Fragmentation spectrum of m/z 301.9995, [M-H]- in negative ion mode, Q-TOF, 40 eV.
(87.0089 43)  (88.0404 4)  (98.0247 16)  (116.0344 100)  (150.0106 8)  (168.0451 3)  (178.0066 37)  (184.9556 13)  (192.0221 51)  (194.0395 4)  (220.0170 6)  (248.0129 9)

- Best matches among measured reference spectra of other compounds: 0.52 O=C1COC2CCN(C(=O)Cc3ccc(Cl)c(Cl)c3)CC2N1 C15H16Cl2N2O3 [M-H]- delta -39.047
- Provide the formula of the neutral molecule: C12H11Cl2NO4
- Canonical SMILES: O=C(Cc1c(Cl)cccc1Cl)N1CC(O)(C(=O)O)C1
